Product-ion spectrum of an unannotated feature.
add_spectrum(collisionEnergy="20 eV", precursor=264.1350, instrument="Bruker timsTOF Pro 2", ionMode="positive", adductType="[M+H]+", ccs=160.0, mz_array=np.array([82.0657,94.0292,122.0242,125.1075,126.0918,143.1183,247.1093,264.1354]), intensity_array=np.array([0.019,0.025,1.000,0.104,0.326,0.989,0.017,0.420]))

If [M+H]+ is correct, the neutral compound is 264.1350 - 1.0073 = 263.1277 Da.
Within 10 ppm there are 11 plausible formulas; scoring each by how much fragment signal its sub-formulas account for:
C10H18FN3O4 -1.6 ppm, 59%
C13H17N3O3 +2.8 ppm, 99%
C11H22NO4P -3.5 ppm, 14%
C8H18ClN7O +6.0 ppm, 58%
C7H18N7O2P +6.7 ppm, 59%
Most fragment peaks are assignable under C13H17N3O3, so it is kept (+2.8 ppm, RDBE 7).
Fragment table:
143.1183 C7H15N2O+, loss of C6H3NO2
126.0918 C7H12NO+, loss of C6H6N2O2
125.1075 C7H13N2+, loss of C6H5NO3
122.0242 C6H4NO2+, loss of C7H14N2O
Putative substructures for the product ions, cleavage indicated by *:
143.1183 *N1CCC(CC(N)=O)CC1
122.0242 *C(=O)c1ccc(O)nc1
Here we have 2-[1-(6-hydroxypyridine-3-carbonyl)piperidin-4-yl]acetamide, C13H17N3O3, whose SMILES is NC(=O)CC1CCN(C(=O)c2ccc(O)nc2)CC1.
